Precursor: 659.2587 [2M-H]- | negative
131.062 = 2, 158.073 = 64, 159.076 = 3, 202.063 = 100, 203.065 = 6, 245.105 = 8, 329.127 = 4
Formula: C16H18N4O4
Proposed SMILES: Cc1cc(-n2cncn2)ccc1C(=O)N1CCOC(CC(=O)O)C1
Which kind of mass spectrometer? Bruker timsTOF Pro 2
Collision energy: 60 eV
CCS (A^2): 235.0
